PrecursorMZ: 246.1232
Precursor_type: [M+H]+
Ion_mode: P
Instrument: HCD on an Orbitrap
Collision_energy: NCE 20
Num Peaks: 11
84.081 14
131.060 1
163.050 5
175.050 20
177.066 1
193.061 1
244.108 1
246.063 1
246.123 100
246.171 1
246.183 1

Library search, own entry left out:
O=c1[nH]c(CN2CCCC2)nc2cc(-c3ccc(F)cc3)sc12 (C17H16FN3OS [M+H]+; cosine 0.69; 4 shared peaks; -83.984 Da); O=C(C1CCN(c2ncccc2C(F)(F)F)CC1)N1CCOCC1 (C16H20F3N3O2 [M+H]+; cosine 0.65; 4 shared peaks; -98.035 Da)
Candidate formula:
C13H15N3O2
Report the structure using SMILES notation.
O=C(O)c1cccn2cc(CN3CCCC3)nc12
Putative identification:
2-(pyrrolidin-1-ylmethyl)imidazo[1,2-a]pyridine-8-carboxylic acid
